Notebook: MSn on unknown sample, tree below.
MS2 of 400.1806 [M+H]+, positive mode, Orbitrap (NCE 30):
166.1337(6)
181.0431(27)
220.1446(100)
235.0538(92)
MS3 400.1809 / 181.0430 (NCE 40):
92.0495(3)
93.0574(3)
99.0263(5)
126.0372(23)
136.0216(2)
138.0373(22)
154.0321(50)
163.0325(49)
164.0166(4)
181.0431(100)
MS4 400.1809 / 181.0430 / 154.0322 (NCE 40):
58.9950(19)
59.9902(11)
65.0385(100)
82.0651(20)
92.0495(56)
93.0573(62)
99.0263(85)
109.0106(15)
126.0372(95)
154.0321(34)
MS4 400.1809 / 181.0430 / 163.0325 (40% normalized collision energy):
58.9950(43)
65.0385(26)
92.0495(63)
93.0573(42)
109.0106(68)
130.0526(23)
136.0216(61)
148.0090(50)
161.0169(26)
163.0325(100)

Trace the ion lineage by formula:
C20H26N5O2S+, minus C12H17N3O gives C8H9N2OS+, minus CHN gives C7H8NOS+
C20H26N5O2S+, minus C12H17N3O gives C8H9N2OS+, minus H2O gives C8H7N2S+
1. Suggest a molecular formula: C20H25N5O2S
2. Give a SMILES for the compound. Cc1cc(C2CCCN(C(=O)CCn3cnc4sc(C)c(C)c4c3=O)C2)n[nH]1
